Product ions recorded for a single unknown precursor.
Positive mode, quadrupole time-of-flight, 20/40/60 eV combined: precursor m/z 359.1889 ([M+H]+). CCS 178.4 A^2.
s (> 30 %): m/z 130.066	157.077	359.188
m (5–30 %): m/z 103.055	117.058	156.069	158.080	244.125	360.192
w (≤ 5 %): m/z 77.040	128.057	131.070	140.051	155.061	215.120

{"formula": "C19H23FN4O2", "smiles": "O=C(C1CC(F)CN1Cc1ccnn1-c1ccccc1)N1CCOCC1"}
